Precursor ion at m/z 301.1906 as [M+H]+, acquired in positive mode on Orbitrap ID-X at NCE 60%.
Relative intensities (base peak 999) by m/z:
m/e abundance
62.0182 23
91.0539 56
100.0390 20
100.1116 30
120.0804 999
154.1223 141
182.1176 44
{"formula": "C18H24N2O2", "groups": "amide, lactam, benzene ring", "smiles": "Cc1ccccc1N1CC(C(=O)N2CCCCCC2)CC1=O"}
